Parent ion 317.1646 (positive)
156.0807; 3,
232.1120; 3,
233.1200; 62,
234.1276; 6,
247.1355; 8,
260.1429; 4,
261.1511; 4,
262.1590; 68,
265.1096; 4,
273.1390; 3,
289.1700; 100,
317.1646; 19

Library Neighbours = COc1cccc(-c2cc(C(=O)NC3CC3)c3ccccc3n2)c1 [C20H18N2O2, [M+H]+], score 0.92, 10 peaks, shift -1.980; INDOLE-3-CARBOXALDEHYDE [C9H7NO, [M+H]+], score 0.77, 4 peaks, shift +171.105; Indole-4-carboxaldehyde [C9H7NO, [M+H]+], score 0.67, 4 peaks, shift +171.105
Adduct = [M+H]+
Formula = C21H20N2O
Precursor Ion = C21H21N2O+
Smiles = Cc1ccc(-c2cc(C(=O)NC3CC3)c3ccccc3n2)c(C)c1
Instrument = Orbitrap ID-X
Collision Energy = NCE 45%
